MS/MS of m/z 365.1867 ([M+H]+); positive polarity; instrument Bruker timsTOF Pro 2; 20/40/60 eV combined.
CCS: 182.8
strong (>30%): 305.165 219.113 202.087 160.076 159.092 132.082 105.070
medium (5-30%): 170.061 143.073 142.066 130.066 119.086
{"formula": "C22H24N2O3", "precursor_ion": "C22H25N2O3+", "smiles": "COC(=O)C(Cc1c[nH]c2ccccc12)NC(=O)CCc1ccc(C)cc1", "name": "methyl 3-(1H-indol-3-yl)-2-[3-(4-methylphenyl)propanamido]propanoate"}
